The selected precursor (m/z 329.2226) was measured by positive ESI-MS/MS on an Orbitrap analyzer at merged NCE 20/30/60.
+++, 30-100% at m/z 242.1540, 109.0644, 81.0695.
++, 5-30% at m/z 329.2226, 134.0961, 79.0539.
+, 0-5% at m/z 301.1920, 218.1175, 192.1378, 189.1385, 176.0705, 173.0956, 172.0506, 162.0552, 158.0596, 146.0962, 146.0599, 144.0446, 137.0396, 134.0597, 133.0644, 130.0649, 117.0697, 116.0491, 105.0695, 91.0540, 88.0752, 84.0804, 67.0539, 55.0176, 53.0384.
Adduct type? [M+H]+
Enter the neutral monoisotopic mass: 328.2151
Formula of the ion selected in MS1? C20H29N2O2+
Assign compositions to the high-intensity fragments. 301.1920 C18H25N2O2+, 242.1540 C16H20NO+, 176.0705 C10H10NO2+, 134.0961 C9H12N+, 109.0644 C7H9O+, 105.0695 C8H9+, 81.0695 C6H9+, 79.0539 C6H7+
m/z 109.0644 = C7H9O+
Detected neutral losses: C2H4 (ethylene) to 301.1920, C4H9NO (morpholine) to 242.1540
What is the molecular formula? C20H28N2O2
DBE: 8
Structure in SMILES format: Cc1cccc(C(CNC(=O)C2C3CCCC32)N2CCOCC2)c1
